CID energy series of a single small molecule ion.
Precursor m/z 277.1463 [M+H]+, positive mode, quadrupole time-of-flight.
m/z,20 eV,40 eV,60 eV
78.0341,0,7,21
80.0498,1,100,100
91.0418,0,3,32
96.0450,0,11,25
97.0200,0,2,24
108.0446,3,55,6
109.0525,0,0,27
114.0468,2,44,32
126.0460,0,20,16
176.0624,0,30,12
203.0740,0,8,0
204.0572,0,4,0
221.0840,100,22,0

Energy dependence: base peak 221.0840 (C10H10FN4O+) at low CE -> 80.0498 (C5H6N+) at high CE.
Fragments: 221.0840 C10H10FN4O+, 126.0460 C5H5FN3+, 114.0468 C4H5FN3+, 108.0446 C6H6NO+, 97.0200 C4H2FN2+, 96.0450 C5H6NO+, 80.0498 C5H6N+, 78.0341 C5H4N+
Formula: C14H17FN4O
Smiles: CCC(C)Oc1cc(CNc2ncc(F)cn2)ccn1
